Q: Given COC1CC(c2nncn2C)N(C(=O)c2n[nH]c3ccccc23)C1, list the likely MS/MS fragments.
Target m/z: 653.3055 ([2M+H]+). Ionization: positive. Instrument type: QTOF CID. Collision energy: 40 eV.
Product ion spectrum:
strong (>30%): 327.1570 [C16H19N6O2+]
medium (5-30%): 244.1082 [C13H14N3O2+]
weak (<5%): 146.0459
Ion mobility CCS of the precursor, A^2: 239.2
